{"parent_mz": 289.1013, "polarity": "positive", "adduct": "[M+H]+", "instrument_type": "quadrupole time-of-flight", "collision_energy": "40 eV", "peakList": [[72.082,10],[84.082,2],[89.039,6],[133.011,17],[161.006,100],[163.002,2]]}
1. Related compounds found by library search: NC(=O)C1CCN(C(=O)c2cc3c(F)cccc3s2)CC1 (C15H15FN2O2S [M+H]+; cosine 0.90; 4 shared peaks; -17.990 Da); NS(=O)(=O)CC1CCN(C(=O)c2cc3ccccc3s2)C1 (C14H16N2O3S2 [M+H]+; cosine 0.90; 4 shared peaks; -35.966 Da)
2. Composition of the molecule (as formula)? C15H16N2O2S
3. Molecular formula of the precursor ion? C15H17N2O2S+
4. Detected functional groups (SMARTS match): amide; benzene ring; pyrrolidine; thiophene
5. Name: N-[2-oxo-2-(pyrrolidin-1-yl)ethyl]-1-benzothiophene-3-carboxamide
6. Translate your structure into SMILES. O=C(NCC(=O)N1CCCC1)c1csc2ccccc12
